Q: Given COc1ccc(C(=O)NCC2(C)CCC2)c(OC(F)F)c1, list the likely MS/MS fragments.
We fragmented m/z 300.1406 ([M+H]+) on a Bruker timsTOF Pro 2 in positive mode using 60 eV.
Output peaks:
151.0394[100] C8H7O3+,95.0497[53],108.0211[30],
123.0446[8] C7H7O2+,117.0214[6] C7H3NO+,80.0263[6],
93.0341[3],77.0390[3] C6H5+,136.0162[3]
Collision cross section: 165.9
